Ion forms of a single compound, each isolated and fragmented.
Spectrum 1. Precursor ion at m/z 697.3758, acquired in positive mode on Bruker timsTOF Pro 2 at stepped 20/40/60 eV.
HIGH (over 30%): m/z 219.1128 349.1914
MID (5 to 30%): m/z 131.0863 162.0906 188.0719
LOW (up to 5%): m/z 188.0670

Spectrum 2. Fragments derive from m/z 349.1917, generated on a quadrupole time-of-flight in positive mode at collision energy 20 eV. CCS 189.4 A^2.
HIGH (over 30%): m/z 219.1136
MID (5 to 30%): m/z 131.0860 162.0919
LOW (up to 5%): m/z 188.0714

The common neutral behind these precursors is 348.1843 from 697.3758 as [2M+H]+, 348.1844 from 349.1917 as [M+H]+.
1. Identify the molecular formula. C22H24N2O2
2. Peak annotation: from the [2M+H]+ precursor, 349.1914 C22H25N2O2+; 219.1128 C12H15N2O2+; 188.0719 C11H10NO2+; 162.0906 C10H12NO+; 131.0863 C10H11+
3. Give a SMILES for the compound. CC(=O)N1CCc2cc(C(=O)N(C)C3CCCc4ccccc43)ccc21
